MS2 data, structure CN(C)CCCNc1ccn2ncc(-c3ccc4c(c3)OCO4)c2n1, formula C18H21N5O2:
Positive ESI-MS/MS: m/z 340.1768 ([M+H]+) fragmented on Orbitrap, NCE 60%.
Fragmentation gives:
large (> 30 %)	58.0650, 86.0962, 209.0826, 237.0777, 267.0885
medium (5–30 %)	210.0667, 237.1130, 239.0934, 254.0805, 295.1200
small (≤ 5 %)	182.0715, 238.0617
